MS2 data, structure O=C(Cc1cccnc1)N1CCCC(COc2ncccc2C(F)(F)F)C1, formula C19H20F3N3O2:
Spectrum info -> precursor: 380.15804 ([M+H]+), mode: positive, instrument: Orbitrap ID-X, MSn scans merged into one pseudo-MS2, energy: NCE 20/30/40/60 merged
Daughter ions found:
41.03858 (45), 44.04944 (114), 56.04942 (44), 65.03846 (755), 70.06501 (114), 79.05414 (68), 81.06978 (85), 92.04935 (499), 98.09628 (360), 120.04423 (999), 217.13356 (687), 380.15818 (98)
